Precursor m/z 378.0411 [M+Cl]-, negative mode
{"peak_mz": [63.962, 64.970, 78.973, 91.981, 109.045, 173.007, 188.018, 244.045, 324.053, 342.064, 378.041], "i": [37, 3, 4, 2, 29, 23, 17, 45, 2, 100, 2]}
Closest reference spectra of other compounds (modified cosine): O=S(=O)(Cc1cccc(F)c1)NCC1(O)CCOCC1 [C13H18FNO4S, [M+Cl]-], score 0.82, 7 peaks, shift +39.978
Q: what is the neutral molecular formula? C15H18FNO3S2
Annotated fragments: 342.064 C15H17FNO3S2-, 244.045 C10H11FNO3S-, 173.007 C7H6FO2S-, 109.045 C7H6F-, 63.962 O2S-
What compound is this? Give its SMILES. Fc1cccc(CS(=O)(=O)NCC(C)(O)Cc2ccsc2)c1
MS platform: Orbitrap ID-X, MSn scans merged into one pseudo-MS2
Collision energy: stepped or merged NCE 15/20/40/60
